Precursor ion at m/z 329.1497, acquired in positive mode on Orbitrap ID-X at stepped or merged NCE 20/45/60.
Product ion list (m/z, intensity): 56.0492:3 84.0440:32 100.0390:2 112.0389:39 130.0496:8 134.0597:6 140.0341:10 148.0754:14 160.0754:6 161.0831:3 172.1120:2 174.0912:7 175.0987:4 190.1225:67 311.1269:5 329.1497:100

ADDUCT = [M+H]+
NEUTRAL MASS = 328.1423
PRECURSOR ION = C18H21N2O4+
FRAGMENTS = 190.1225 C12H16NO+, 148.0754 C9H10NO+, 140.0341 C6H6NO3+, 112.0389 C5H6NO2+, 84.0440 C4H6NO+
FORMULA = C18H20N2O4
RDBE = 10
GROUPS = ester; imide; aniline nitrogen; benzene ring
SMILES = CC1=CC(C)(C)Nc2ccc(OC(=O)CN3C(=O)CCC3=O)cc21
